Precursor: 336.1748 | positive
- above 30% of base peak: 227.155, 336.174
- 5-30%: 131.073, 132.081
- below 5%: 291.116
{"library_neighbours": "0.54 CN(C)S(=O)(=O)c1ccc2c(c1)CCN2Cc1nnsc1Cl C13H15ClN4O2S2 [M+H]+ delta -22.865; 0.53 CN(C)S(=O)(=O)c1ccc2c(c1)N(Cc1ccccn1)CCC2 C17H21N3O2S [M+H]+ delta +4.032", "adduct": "[M+H]+", "candidate_formulas": "C11H24F3N3O5 (+2.1 ppm), C17H25N3O2S (+2.3 ppm), C10H25F3N5O2P (-6.8 ppm); 37 CHNOPSFCl formulas within 10 ppm", "formula": "C17H25N3O2S", "fragments": "227.155 C15H19N2+, 132.081 C9H10N+, 131.073 C9H9N+", "rdbe": "7", "smiles": "CCNS(=O)(=O)c1ccc2c(c1)N(CC(C)(C)CCC#N)CC2", "instrument": "Bruker timsTOF Pro 2", "collision_energy": "20 eV", "ccs": "175.6"}
